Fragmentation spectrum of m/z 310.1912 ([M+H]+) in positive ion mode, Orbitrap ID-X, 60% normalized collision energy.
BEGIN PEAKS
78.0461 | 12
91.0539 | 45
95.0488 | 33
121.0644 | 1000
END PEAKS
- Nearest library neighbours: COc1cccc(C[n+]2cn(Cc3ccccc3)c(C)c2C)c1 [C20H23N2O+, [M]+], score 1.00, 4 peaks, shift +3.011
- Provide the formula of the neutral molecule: C19H23N3O
- Precursor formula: C19H24N3O+
- MS2 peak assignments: 95.0488 C6H7O+
- Notes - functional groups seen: aniline nitrogen, urea, benzene ring
- Give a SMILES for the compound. O=C(Nc1ccc(Nc2ccccc2)cc1)NC1CCCCC1
